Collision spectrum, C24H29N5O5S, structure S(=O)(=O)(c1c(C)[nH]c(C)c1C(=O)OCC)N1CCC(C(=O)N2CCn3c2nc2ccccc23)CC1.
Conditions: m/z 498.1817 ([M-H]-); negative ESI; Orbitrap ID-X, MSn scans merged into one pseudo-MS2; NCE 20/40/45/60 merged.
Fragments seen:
above 30% of base peak	158.072 339.100 108.045 [C6H6NO-]
5-30%	181.073 156.056 132.056 [C7H6N3-] 117.045 [C7H5N2-] 131.061 [C8H7N2-] 137.048 152.035
below 5%	498.179 [C24H28N5O5S-] 135.032 142.040 43.019 [C2H3O-] 180.066 102.035 [C7H4N-] 134.024 [C7H4NO2-] 40.019 [C2H2N-] 65.003 [C4HO-] 136.040 [C7H6NO2-]
